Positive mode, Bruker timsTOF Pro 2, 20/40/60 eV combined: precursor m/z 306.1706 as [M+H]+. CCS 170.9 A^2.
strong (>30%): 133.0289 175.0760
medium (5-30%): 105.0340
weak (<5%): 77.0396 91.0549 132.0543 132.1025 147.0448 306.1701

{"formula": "C17H23NO4", "smiles": "CC(C)N(CCC(=O)O)C(=O)c1cccc2c1OC(C)(C)C2"}
